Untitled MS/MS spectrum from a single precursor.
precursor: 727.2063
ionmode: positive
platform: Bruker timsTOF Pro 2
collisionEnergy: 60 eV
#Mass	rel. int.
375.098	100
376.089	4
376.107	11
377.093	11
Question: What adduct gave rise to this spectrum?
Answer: [2M+Na]+
Question: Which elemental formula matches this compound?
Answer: C16H20N2O5S
Question: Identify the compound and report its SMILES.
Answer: NC(=O)C12CCOCC1CN(S(=O)(=O)c1ccc3c(c1)CCO3)C2
